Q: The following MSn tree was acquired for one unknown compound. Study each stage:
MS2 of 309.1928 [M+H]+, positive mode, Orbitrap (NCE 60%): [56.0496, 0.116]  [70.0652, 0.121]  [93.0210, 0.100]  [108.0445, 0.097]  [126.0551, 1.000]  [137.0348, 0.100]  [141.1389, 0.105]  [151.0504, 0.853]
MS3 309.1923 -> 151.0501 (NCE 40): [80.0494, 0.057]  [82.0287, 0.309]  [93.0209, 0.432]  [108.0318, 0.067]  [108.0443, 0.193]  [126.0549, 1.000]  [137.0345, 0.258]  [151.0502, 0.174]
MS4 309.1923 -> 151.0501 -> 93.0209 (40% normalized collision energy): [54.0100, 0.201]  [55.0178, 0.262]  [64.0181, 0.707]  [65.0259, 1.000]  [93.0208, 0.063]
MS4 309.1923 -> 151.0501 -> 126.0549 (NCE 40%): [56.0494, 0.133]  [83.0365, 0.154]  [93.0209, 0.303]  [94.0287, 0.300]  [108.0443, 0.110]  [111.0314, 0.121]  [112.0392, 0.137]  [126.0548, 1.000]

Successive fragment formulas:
C15H25N4O3+ -(C8H18N2O)-> C7H7N2O2+ -(C2H4NO)-> C5H3NO+
Suggest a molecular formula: C15H24N4O3
Identify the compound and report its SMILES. CCC(O)CN1CCN(C(=O)Nc2cccc(OC)n2)CC1
